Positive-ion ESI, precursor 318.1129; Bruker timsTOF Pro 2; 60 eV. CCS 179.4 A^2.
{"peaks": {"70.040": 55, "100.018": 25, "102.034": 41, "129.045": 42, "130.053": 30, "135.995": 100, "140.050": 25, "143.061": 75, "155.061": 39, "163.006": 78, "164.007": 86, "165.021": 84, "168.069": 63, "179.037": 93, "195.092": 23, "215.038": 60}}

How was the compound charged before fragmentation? [M+H]+. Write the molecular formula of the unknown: C15H16ClN5O. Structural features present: alcohol; aniline nitrogen; nitrile; benzene ring; piperidine; aryl chloride. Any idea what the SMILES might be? N#Cc1ccc(N2CCCC(O)(Cn3ccnn3)C2)cc1Cl.
